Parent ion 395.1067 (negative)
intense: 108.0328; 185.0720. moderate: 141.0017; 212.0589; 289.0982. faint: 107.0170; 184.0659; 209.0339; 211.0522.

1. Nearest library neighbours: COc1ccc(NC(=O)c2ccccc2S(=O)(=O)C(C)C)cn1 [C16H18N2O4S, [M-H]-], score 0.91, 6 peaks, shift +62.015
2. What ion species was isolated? [M-H]-
3. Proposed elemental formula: C21H20N2O4S
4. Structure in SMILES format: CC(C)S(=O)(=O)c1ccccc1C(=O)Nc1ccc(Oc2ccccc2)cn1
5. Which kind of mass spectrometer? Bruker timsTOF Pro 2
6. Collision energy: 40 eV
7. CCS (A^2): 197.9
